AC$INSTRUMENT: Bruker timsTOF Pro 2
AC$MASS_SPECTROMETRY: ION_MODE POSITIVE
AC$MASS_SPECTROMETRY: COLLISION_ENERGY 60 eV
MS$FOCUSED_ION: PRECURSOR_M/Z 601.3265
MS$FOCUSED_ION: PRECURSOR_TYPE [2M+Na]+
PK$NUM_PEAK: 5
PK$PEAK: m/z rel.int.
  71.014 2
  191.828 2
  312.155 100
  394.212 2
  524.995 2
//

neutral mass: 289.1678
formula: C17H23NO3
precursor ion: C34H46N2NaO6+
groups: amide, methoxy, furan
smiles: C1C2CC3CC(C2)CC1(NC(=O)c1ccc(COC)o1)C3
